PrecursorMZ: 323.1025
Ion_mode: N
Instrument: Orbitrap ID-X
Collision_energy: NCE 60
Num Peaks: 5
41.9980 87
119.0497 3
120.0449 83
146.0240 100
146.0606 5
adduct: [M-H]-
formula: C18H16N2O4
fragments: 146.0240 C8H4NO2-, 120.0449 C7H6NO-, 41.9980 CNO-
diagnostic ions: 41.9980 = cyanate
smiles: O=C1c2ccccc2C(O)N1CCN1C(=O)c2ccccc2C1O
